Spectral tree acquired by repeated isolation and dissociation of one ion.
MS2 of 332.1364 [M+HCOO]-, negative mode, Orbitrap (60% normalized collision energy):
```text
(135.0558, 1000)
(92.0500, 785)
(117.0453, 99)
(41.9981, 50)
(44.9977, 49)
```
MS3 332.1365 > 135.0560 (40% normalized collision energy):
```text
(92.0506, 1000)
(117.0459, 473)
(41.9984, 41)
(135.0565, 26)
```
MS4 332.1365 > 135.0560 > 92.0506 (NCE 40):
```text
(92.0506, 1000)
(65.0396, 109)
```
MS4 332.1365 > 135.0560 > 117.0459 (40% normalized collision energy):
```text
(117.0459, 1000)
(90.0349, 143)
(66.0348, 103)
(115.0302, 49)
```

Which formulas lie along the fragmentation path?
C15H18N5O4- -(C8H11N3O3)-> C7H7N2O- -(CHNO)-> C6H6N-
C15H18N5O4- -(C8H11N3O3)-> C7H7N2O- -(H2O)-> C7H5N2-
Elemental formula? C14H17N5O2
Structure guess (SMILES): Cc1cc(CNC(=O)Nc2ccc(C(N)=O)cc2)n(C)n1
